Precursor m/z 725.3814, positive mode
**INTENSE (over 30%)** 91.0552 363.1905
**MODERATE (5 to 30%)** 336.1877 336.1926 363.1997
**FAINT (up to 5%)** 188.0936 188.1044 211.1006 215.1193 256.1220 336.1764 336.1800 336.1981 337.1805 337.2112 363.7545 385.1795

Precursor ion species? [2M+H]+
Mass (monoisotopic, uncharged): 362.1855
What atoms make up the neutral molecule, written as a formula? C20H22N6O
Exercise: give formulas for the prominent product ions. 363.1905 C20H23N6O+, 91.0552 C7H7+
Which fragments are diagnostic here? 91.0552 = benzyl/tropylium
Write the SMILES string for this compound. O=C1CC(CNc2ncnc3c2ncn3C2CC2)CN1Cc1ccccc1
Instrument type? Bruker timsTOF Pro 2
Collision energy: 60 eV
CCS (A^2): 254.7
